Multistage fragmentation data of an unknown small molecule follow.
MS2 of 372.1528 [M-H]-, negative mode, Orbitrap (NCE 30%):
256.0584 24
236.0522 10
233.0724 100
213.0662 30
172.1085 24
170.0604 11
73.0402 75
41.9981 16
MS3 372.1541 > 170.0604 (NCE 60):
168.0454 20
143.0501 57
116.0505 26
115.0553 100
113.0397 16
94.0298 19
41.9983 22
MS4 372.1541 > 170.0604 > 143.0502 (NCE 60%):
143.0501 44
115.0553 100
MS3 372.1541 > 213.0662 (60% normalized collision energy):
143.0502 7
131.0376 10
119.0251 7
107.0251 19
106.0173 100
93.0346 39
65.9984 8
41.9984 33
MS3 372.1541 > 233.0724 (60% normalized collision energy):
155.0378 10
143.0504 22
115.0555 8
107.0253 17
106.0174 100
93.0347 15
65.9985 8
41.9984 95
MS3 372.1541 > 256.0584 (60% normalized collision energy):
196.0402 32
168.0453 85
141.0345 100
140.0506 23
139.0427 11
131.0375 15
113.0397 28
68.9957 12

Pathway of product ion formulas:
C17H21F3N3O3- -(C6H13F3N2O2)-> C11H8NO- -(CHN)-> C10H7O-
C17H21F3N3O3- -(C5H12F3NO)-> C12H9N2O2-
Q: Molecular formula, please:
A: C17H22F3N3O3
Q: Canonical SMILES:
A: C(=O)(NC(=O)CNC1Cc2ccccc2OC1C(F)(F)F)NC(C)(C)C
